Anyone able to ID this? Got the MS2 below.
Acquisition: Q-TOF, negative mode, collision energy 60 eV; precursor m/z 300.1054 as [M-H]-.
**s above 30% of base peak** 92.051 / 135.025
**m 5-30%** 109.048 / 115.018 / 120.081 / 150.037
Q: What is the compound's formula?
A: C17H16FNO3
Q: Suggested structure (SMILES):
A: O=C(O)CCc1ccc(NC(=O)Cc2ccc(F)cc2)cc1
